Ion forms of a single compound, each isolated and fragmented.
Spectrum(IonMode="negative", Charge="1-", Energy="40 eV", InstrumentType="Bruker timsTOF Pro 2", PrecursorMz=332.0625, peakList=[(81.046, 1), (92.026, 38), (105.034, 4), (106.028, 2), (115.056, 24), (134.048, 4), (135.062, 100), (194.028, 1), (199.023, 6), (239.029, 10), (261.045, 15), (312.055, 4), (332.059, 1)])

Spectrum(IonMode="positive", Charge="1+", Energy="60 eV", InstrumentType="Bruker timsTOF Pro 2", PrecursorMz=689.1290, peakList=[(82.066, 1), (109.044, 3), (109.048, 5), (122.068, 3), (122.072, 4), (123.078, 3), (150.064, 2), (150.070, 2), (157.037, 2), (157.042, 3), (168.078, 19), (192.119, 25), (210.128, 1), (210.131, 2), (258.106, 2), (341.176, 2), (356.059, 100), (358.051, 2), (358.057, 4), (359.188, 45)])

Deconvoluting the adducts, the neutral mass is 333.0698 from 332.0625 as [M-H]-, 333.0699 from 689.1290 as [2M+Na]+.
Formula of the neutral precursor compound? C14H12FN5O2S. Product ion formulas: from the [2M+Na]+ precursor, 356.059 C14H12FN5NaO2S+; 109.044 C7H6F+. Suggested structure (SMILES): O=S(=O)(Nc1nc2ncccn2n1)c1ccc(C2CC2)cc1F. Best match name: 4-cyclopropyl-2-fluoro-N-{[1,2,4]triazolo[1,5-a]pyrimidin-2-yl}benzene-1-sulfonamide.
